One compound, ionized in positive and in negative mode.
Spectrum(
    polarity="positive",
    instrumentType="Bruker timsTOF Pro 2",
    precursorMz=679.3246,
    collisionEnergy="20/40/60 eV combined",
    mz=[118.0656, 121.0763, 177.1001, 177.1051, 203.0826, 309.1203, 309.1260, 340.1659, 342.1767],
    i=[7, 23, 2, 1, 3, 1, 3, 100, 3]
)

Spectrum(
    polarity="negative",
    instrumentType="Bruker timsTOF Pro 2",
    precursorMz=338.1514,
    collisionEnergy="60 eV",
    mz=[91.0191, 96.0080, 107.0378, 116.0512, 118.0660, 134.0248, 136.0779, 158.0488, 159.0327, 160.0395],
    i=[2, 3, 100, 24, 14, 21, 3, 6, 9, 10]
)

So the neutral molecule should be 339.1587 from 679.3246 as [2M+H]+, 339.1587 from 338.1514 as [M-H]-.
formula	C19H21N3O3
fragments	from the [M-H]- precursor, 160.0395 C9H6NO2-; 134.0248 C7H4NO2-; 118.0660 C8H8N-; 116.0512 C8H6N-; 107.0378 C6H5NO-
smiles	CCOc1cccc(NC(=O)C2CC(=O)N(C)C2c2cccnc2)c1
